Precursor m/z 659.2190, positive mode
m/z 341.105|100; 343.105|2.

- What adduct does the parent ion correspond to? [2M+Na]+
- Suggest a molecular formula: C15H18N4O2S
- Instrument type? Bruker timsTOF Pro 2
- Energy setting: 20 eV
- CCS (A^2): 239.6
